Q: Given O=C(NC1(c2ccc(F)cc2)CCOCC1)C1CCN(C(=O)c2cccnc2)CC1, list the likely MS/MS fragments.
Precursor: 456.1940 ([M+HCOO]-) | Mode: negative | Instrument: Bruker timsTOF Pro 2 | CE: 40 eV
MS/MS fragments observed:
+ (≤ 5 %):
78.0348 220.0777
++ (5–30 %):
189.1034
+++ (> 30 %):
121.0408 288.1403 410.1874
CCS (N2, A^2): 211.0
